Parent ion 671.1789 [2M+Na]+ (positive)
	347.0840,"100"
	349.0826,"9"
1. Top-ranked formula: C15H17FN2O3S
2. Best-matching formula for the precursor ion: C30H34F2N4NaO6S2+
3. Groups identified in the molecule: amide, sulfone, benzene ring, pyridine, aryl fluoride
4. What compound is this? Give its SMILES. CC(C)(CNC(=O)c1cnc2ccc(F)cc2c1)S(C)(=O)=O
5. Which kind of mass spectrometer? Bruker timsTOF Pro 2
6. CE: 20/40/60 eV combined
7. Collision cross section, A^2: 240.2
